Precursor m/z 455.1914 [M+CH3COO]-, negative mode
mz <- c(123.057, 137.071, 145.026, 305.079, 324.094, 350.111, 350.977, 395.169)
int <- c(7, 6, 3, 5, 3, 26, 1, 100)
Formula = C19H23F3N4O2
Neutral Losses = C2H4O2 (acetic acid from the adduct) to 395.169
Rdbe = 9
Groups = amide, tertiary amine, benzene ring, trifluoromethyl
Smiles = c1cc(CN(CCN(C)C)C(=O)c2nc(C)c(C)[nH]c2=O)cc(C(F)(F)F)c1
Instrument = Bruker timsTOF Pro 2
Collision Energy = stepped 20/40/60 eV
Ccs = 209.0
